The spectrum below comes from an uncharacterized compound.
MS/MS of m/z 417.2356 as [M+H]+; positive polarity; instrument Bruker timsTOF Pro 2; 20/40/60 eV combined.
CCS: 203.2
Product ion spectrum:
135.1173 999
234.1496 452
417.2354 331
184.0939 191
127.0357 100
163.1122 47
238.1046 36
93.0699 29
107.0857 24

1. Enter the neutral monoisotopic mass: 416.2275
2. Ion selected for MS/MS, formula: C24H31F2N2O2+
3. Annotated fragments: 234.1496 C14H20NO2+; 184.0939 C10H12F2N+; 163.1122 C11H15O+; 135.1173 C10H15+; 127.0357 C7H5F2+
4. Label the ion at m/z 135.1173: C10H15+
5. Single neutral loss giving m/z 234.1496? C10H11F2N
6. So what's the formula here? C24H30F2N2O2
7. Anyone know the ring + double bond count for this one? 10
8. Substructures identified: amide; benzene ring; aryl fluoride
9. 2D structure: O=C(CCNC(=O)C12CC3CC(CC(C3)C1)C2)N(Cc1c(F)cccc1F)C1CC1
